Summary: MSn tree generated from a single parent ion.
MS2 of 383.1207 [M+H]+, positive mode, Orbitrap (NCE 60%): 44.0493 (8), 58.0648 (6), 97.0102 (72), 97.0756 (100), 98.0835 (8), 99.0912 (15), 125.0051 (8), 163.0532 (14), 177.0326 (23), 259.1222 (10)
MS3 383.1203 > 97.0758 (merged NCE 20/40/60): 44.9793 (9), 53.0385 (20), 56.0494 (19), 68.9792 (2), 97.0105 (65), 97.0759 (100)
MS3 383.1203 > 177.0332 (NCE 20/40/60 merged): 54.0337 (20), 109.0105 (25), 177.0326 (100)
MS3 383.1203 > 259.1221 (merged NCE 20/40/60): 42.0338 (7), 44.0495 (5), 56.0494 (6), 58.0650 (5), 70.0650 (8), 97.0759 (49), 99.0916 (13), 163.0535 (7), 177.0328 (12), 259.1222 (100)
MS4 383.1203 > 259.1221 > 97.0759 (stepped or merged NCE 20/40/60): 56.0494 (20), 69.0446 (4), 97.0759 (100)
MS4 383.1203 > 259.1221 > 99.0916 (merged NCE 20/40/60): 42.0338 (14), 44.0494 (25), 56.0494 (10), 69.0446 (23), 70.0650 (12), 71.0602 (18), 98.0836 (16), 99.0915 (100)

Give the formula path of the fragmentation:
C16H23N4O3S2+ -(C11H14N2O3S2)-> C5H9N2+
C16H23N4O3S2+ -(C6H4OS)-> C10H19N4O2S+ -(C5H10N2O2S)-> C5H9N2+
C16H23N4O3S2+ -(C6H4OS)-> C10H19N4O2S+ -(C5H8N2O2S)-> C5H11N2+
1. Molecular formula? C16H22N4O3S2
2. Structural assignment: C1CCN(C(=O)Cc2cccs2)CCN1S(=O)(=O)c1cn(C)c(C)n1
